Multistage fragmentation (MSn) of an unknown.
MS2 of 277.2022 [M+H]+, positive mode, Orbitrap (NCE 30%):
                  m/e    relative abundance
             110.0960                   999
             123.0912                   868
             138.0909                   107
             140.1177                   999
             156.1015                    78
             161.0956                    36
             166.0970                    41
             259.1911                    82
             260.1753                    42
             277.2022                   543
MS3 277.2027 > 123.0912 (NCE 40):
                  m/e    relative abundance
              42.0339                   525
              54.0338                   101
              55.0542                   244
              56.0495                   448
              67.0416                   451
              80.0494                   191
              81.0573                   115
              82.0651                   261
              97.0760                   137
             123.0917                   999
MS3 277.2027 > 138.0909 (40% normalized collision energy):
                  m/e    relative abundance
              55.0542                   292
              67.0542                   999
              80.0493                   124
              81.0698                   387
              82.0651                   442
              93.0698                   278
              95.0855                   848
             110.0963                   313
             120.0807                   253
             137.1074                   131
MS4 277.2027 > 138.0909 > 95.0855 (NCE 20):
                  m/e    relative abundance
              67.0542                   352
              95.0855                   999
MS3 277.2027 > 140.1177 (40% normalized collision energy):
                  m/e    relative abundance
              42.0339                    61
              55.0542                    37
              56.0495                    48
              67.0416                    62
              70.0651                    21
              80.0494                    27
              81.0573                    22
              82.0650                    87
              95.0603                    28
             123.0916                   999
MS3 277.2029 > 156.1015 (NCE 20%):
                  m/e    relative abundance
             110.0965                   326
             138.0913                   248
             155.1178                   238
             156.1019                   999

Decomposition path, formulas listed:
C15H25N4O+ -(C8H14N2O)-> C7H11N2+
C15H25N4O+ -(C7H13N3)-> C8H12NO+ -(CHNO)-> C7H11+
C15H25N4O+ -(C8H11NO)-> C7H14N3+
1. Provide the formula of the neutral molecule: C15H24N4O
2. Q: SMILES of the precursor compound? Cc1cc(CCNC(=O)C23CCCC2NCC3)nn1C
3. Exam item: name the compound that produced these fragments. rac-(3aR,6aS)-N-[2-(1,5-dimethyl-1H-pyrazol-3-yl)ethyl]-octahydrocyclopenta[b]pyrrole-3a-carboxamide
